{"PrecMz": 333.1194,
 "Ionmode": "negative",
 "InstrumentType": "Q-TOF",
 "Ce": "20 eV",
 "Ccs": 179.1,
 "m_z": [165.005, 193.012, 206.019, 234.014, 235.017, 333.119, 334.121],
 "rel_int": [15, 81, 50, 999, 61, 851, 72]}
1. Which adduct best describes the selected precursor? [M-H]-
2. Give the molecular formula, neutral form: C16H19FN4OS
3. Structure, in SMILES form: c1(F)ccccc1-c1nnc(SCC(=O)N2CCCCCC2)[nH]1
